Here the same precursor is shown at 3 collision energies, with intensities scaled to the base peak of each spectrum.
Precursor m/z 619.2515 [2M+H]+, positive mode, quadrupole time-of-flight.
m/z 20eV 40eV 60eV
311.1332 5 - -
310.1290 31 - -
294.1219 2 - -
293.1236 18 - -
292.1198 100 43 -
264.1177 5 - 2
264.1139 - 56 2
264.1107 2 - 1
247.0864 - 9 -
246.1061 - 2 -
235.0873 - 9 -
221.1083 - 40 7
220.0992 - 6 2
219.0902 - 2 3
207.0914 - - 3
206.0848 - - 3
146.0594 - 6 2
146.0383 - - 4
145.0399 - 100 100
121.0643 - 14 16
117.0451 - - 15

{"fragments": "310.1290 C16H16N5O2+, 292.1198 C16H14N5O+, 121.0643 C8H9O+", "formula": "C16H15N5O2", "smiles": "c1c(C(=O)NCc2cccc(CO)c2)cccc1-n1cnnn1"}
